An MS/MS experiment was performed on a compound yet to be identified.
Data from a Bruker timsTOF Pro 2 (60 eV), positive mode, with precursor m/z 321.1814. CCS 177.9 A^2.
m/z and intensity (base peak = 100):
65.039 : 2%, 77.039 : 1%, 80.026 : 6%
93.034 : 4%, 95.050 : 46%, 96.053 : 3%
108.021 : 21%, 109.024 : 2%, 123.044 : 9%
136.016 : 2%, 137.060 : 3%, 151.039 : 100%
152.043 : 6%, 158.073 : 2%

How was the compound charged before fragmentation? [M+H]+. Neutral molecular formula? C17H24N2O4. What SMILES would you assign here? C1CCCC1Oc1cc(OC)ccc1C(=O)N(C)CCC(N)=O.
